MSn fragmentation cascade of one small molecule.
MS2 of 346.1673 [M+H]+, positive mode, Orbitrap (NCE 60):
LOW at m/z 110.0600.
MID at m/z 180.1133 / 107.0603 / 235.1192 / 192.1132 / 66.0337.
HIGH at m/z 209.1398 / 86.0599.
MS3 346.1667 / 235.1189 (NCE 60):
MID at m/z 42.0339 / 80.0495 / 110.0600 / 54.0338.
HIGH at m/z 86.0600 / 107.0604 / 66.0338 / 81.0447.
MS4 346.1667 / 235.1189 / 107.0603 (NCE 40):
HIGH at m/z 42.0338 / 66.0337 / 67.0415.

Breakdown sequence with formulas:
C17H21FN5O2+, minus C6H6FN gives C11H15N4O2+, minus C5H8N2O2 gives C6H7N2+
State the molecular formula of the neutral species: C17H20FN5O2. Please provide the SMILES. c1ccc(F)c(NC(=O)NCc2nc(C)cc(N3CCOCC3)n2)c1.
